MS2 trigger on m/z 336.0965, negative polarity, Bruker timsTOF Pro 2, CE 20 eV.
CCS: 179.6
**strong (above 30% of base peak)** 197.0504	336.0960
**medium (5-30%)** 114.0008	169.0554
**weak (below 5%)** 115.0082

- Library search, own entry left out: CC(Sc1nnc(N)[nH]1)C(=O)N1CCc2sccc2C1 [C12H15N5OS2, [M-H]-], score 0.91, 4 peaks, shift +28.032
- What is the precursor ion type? [M-H]-
- Neutral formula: C14H19N5OS2
- Which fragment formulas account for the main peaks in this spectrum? 197.0504 C7H9N4OS-; 169.0554 C6H9N4S-; 115.0082 C2H3N4S-
- Rings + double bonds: 8
- Give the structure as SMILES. c1(SC(C(=O)N2CCc3sccc3C2)C(C)C)nnc(N)[nH]1
